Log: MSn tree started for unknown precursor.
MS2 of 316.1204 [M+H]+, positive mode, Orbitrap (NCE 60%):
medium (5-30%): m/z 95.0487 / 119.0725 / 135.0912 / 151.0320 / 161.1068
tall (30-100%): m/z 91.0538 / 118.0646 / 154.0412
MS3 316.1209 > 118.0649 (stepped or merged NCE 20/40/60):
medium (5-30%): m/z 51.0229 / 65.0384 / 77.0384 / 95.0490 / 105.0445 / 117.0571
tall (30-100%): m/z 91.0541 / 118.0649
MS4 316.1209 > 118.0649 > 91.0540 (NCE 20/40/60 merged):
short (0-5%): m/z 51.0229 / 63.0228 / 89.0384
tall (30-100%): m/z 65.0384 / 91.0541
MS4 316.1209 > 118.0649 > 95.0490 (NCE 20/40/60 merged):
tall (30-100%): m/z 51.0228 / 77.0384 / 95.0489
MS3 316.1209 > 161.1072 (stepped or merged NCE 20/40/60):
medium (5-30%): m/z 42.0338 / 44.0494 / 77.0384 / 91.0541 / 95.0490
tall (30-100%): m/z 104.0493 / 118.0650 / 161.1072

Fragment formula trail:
C17H19ClN3O+ -(C9H11ClN2O)-> C8H8N+ -(CHN)-> C7H7+
C17H19ClN3O+ -(C7H6ClNO)-> C10H13N2+
- Best-fit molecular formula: C17H18ClN3O
- Structure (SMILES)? CC(=NNC(=O)C(C)Nc1cccc(Cl)c1)c1ccccc1
